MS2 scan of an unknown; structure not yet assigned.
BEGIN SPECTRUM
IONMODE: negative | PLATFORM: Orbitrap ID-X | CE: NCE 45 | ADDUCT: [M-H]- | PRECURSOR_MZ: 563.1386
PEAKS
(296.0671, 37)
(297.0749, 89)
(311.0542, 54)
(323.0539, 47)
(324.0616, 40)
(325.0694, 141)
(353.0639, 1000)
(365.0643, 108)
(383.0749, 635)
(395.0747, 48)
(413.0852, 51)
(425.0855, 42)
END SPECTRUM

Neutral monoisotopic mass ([M-H]-): 563.1386 + 1.0073 = 564.1459 Da
381 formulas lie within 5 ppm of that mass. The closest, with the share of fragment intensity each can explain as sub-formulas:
C23H28N6O7S2 -0.4 ppm, 100%
C28H22F2N4O7 +0.4 ppm, 100%
C26H28O14 -3.6 ppm, 100%
Fragment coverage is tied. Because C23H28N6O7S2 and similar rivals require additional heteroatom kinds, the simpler C26H28O14 is chosen (-3.6 ppm; RDBE 13).
Here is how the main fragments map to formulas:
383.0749 C20H15O8-, loss of a hexose (C6H12O6)
365.0643 C20H13O7-, loss of C6H14O7
353.0639 C19H13O7-, loss of C7H14O7
325.0694 C18H13O6-, loss of C8H14O8
297.0749 C17H13O5-, loss of C9H14O9
What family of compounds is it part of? Flavonoid glycosides
Biological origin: Passiflora incarnata, Vitex polygama, Vitex lucens and others
The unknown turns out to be Schaftoside; its formula is C26H28O14 and its SMILES is O=c1cc(-c2ccc(O)cc2)oc2c(C3OCC(O)C(O)C3O)c(O)c(C3OC(CO)C(O)C(O)C3O)c(O)c12.
